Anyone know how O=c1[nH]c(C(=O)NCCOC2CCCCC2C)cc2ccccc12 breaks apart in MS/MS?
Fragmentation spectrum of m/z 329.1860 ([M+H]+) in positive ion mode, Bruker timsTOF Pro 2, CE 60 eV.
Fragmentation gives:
Minor | 162.055
Moderate | 171.056 [C10H7N2O+]; 117.034; 153.045 [C10H5N2+]
Major | 144.045 [C9H6NO+]; 89.039
Ion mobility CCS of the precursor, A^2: 183.1
